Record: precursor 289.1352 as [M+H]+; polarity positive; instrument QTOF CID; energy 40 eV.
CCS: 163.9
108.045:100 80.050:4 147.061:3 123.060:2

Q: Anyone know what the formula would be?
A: C16H17FN2O2
Q: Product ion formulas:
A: 147.061 C10H8F+, 108.045 C6H6NO+, 80.050 C5H6N+
Q: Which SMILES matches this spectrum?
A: Cc1[nH]ccc1C(=O)N1CC(O)CC1c1ccc(F)cc1
